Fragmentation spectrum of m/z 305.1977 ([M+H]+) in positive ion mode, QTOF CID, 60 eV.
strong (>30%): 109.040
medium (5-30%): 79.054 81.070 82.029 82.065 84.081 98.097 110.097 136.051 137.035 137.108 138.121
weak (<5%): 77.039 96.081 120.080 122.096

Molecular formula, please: C16H24N4O2
Tentative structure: CCC1CN2CCCCC2CN1C(=O)c1ncc(OC)cn1
